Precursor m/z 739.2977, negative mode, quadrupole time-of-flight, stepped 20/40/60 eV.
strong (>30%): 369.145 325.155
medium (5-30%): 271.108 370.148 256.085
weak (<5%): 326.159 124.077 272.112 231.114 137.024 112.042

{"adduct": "[2M-H]-", "formula": "C20H22N2O5", "precursor_ion": "C40H43N4O10-", "smiles": "Cc1oc(CN(C)C(=O)C2CC(=O)N(Cc3ccccc3)C2)cc1C(=O)O"}
